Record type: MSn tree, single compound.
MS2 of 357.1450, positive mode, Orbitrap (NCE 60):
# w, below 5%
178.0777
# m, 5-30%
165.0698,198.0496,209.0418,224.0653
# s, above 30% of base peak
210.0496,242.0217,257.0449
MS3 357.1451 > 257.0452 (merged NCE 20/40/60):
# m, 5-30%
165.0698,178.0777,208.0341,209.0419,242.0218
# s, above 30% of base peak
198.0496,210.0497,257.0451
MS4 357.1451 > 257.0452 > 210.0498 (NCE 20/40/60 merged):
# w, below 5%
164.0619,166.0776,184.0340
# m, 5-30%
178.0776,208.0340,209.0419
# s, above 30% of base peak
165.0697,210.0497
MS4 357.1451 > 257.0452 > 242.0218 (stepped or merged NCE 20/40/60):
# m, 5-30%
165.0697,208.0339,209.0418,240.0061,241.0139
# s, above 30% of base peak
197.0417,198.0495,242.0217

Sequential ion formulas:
C20H25N2S2+ -(C5H12N2)-> C15H13S2+ -(CH3S)-> C14H10S+
C20H25N2S2+ -(C5H12N2)-> C15H13S2+ -(CH3)-> C14H10S2+
1. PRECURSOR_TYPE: [M+H]+
2. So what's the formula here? C20H24N2S2
3. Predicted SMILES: CSc1ccc2c(c1)C(N1CCN(C)CC1)Cc1ccccc1S2
